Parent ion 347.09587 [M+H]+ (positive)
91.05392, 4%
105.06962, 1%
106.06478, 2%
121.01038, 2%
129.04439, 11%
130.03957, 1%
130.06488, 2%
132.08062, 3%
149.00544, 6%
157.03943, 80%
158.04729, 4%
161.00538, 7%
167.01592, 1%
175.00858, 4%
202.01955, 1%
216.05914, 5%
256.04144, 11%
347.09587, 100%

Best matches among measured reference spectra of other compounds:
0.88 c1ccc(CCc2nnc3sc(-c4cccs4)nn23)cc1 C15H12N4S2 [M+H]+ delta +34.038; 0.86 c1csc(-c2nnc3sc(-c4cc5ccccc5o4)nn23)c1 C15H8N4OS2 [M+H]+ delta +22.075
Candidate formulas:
C19H14N4OS (-0.7 ppm), C11H24ClN2O4PS (+0.9 ppm), C9H17F6N2O3P (+1.4 ppm); 50 CHNOPSFCl formulas within 5 ppm
What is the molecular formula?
C19H14N4OS
Formula, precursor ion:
C19H15N4OS+
Annotate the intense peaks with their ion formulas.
256.04144 C12H8N4OS+, 91.05392 C7H7+
Propose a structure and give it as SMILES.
c1ccc(CCc2nnc3sc(-c4cc5ccccc5o4)nn23)cc1
Can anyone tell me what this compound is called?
6-(1-benzofuran-2-yl)-3-(2-phenylethyl)[1,2,4]triazolo[3,4-b][1,3,4]thiadiazole
Which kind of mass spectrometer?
Orbitrap ID-X
Which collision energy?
stepped or merged NCE 20/45/60
